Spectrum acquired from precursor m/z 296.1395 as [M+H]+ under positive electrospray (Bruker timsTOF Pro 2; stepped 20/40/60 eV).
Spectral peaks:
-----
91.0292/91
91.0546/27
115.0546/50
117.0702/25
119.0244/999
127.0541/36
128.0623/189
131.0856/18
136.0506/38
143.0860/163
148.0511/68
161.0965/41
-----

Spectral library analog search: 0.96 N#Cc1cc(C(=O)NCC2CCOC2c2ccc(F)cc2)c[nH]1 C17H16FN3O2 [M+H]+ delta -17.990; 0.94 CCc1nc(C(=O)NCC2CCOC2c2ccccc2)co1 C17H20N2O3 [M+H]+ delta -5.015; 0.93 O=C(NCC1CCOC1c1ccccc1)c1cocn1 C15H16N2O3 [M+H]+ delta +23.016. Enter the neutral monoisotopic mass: 295.1321. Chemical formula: C17H17N3O2. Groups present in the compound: amide, nitrile, benzene ring. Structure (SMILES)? N#Cc1cc(C(=O)NCC2CCOC2c2ccccc2)c[nH]1.
